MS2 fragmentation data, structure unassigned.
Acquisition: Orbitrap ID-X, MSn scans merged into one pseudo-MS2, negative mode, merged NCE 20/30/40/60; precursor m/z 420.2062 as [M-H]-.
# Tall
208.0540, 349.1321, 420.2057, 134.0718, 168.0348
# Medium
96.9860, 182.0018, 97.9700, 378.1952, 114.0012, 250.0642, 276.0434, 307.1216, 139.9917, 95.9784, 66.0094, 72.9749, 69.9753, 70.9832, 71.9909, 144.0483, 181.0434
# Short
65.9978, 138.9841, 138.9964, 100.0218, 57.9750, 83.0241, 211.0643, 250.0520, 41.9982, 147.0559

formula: C20H31N5O3S
class: Organonitrogen compounds / N-arylamides
name: N-BUTYL-1-[4-ACETAMIDO-5-(PYRROLIDINE-1-CARBONYL)-1,3-THIAZOL-2-YL]PIPERIDINE-4-CARBOXAMIDE
smiles: CCCCNC(=O)C1CCN(c2nc(NC(C)=O)c(C(=O)N3CCCC3)s2)CC1
